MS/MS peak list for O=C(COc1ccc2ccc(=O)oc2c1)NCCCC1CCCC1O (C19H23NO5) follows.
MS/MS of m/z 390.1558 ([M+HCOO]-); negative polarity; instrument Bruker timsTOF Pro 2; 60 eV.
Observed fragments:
(105.035, 76)
(133.029, 66) <C8H5O2->
(160.038, 471)
(161.024, 999) <C9H5O3->
(161.030, 147)
(162.038, 69)
(268.137, 119)
Ion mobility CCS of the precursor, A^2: 192.6
